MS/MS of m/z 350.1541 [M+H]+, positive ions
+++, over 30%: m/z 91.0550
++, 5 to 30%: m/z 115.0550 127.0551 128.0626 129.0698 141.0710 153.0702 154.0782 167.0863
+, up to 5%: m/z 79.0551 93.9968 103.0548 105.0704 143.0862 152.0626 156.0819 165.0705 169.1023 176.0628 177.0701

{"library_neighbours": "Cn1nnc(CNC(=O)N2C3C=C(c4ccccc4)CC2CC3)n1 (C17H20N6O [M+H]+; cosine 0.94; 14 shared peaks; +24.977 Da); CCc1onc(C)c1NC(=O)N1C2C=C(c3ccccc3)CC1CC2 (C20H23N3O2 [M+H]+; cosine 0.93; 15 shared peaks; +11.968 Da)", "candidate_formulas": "C17H21ClFN5 (-0.4 ppm), C17H23N3O3S (+2.3 ppm), C13H27F3NO2PS (+4.6 ppm); 60 CHNOPSFCl formulas within 10 ppm", "formula": "C17H23N3O3S", "smiles": "CNS(=O)(=O)CCNC(=O)N1C2C=C(c3ccccc3)CC1CC2", "instrument": "Bruker timsTOF Pro 2", "collision_energy": "60 eV", "ccs": "183.3"}
